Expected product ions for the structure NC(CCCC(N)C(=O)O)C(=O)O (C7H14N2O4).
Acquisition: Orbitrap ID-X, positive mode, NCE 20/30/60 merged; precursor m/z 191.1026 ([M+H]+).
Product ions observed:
55.054 | 38 C4H7+
56.049 | 16 C3H6N+
82.065 | 50 C5H8N+
84.081 | 11 C5H10N+
128.071 | 100 C6H10NO2+
173.092 | 6 C7H13N2O3+
174.076 | 4 C7H12NO4+
191.103 | 9 C7H15N2O4+
